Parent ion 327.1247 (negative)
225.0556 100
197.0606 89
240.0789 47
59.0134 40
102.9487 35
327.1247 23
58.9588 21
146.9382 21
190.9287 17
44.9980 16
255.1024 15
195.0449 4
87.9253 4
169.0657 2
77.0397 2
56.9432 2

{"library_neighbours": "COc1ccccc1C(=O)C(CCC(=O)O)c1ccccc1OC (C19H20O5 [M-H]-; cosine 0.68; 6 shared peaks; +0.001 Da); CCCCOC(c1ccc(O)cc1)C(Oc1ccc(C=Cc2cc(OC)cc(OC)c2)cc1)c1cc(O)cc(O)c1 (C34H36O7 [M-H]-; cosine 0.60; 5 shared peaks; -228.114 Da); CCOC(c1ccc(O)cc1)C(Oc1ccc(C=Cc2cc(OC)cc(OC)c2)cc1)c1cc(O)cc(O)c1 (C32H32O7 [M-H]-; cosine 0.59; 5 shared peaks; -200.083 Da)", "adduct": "[M-H]-", "formula": "C19H20O5", "precursor_ion": "C19H19O5-", "class": "Phenylpropanoids and polyketides > Stilbenes", "smiles": "COc1ccc(C(=O)C(CCC(=O)O)c2ccc(OC)cc2)cc1", "instrument": "Orbitrap ID-X, MSn scans merged into one pseudo-MS2", "collision_energy": "stepped or merged NCE 20/30/40/60"}
